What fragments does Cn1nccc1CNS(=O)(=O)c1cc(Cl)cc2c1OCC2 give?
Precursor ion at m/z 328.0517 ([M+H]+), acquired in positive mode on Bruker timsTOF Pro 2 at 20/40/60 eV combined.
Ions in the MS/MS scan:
# mass Int.
81.046 22
83.061 186
95.061 467
96.059 74
110.072 152
125.016 96
153.011 108
169.005 21
216.972 193
245.999 44
328.052 999
CCS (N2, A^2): 175.1
